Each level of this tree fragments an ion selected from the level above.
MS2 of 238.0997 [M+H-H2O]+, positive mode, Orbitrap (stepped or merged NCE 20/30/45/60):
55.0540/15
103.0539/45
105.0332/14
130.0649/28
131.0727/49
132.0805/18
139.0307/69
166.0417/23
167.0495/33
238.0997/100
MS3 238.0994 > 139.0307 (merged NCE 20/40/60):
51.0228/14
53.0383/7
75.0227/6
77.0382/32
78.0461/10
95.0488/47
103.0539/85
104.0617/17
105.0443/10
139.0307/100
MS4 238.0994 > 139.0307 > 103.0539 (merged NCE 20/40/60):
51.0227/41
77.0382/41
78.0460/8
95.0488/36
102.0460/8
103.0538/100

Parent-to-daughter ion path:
C13H17ClNO+ -(C5H9NO)-> C8H8Cl+ -(ClH)-> C8H7+
1. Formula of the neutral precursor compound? C13H18ClNO2
2. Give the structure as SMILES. CC1NC(C)(C)COC1(O)c1cccc(Cl)c1
3. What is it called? Radafaxine
